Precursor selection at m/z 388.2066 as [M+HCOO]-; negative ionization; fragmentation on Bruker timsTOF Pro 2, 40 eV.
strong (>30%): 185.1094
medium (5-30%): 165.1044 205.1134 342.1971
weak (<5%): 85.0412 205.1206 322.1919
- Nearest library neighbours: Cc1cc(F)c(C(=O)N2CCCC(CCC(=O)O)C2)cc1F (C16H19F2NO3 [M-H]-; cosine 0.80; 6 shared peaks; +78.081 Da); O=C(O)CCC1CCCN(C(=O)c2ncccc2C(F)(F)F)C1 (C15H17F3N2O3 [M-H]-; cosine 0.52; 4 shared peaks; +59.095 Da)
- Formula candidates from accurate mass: C16H32ClF2NO2 (-1.6 ppm), C17H27F2N3O2 (+3.7 ppm), C22H30ClN (+5.0 ppm), C17H33N3S2 (-9.3 ppm); 24 CHNOPSFCl formulas within 10 ppm
- Identify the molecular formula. C17H27F2N3O2
- Suggested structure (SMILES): CC(NC(=O)NC1CC(=O)N2CCCCC12)C1CCC(F)(F)CC1
